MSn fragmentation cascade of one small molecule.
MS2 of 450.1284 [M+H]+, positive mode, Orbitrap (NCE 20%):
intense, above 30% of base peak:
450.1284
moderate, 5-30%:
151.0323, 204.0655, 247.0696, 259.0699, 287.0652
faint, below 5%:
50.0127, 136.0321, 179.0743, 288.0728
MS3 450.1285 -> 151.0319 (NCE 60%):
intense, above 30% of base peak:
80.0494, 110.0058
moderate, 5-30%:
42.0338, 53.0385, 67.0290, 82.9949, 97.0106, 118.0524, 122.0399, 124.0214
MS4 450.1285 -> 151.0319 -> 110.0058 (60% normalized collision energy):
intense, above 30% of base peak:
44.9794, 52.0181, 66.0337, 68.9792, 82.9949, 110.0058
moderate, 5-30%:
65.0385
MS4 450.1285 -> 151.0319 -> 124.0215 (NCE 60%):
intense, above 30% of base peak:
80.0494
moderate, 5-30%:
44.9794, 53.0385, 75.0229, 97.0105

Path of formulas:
C24H21FN3O3S+ -(C17H14FNO3)-> C7H7N2S+ -(C2H3N)-> C5H4NS+
C24H21FN3O3S+ -(C17H14FNO3)-> C7H7N2S+ -(CHN)-> C6H6NS+
formula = C24H20FN3O3S
class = Isoquinolones and derivatives
smiles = O=C1NCCc2c(OCC(=O)N3N=C(c4cccs4)CC3c3ccc(F)cc3)cccc21
